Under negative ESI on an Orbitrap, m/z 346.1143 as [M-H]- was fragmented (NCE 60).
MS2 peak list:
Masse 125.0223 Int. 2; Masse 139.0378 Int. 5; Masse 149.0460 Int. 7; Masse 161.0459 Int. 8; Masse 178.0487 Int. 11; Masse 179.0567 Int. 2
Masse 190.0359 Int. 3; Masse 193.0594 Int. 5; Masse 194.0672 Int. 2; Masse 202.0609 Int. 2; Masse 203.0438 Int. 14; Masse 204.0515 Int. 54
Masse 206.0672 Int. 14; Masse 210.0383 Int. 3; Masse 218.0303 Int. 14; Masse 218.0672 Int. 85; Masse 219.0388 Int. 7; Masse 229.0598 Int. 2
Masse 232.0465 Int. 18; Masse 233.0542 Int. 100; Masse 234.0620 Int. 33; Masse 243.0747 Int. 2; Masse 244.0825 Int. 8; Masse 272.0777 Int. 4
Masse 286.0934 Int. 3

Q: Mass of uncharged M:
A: 347.1230
Q: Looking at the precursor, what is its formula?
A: C15H16N5O5-
Q: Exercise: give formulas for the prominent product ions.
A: 234.0620 C9H8N5O3-, 233.0542 C9H7N5O3-, 232.0465 C9H6N5O3-, 218.0672 C9H8N5O2-, 204.0515 C8H6N5O2-
Q: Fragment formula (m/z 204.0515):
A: C8H6N5O2-
Q: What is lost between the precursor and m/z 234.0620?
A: C6H8O2
Q: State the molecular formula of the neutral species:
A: C15H17N5O5
Q: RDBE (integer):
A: 10
Q: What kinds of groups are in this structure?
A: ester, methoxy, furan, imidazole, pyrimidine
Q: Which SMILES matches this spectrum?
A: COC(=O)Cn1c(NCc2ccco2)nc2c1c(=O)n(C)c(=O)n2C
